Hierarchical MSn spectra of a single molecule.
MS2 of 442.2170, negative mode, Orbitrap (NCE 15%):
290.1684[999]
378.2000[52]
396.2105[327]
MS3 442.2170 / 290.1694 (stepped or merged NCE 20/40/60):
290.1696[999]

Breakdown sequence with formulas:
C24H32N3O3S-, minus C8H8O3 gives C16H24N3S-
How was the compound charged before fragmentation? [M+HCOO]-. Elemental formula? C23H31N3OS. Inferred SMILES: CN(C)C1CCCCC1NC(=S)NC(c1ccccc1)C(O)c1ccccc1.
